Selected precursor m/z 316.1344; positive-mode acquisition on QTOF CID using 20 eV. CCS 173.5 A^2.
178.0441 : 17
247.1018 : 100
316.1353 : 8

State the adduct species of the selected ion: [M+H]+
What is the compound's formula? C14H17N7S
What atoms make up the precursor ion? C14H18N7S+
Assigned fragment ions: 247.1018 C12H15N4S+, 178.0441 C8H8N3S+
Output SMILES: Cn1ccc(-c2nc(CN3CCCC3c3ncn[nH]3)cs2)n1
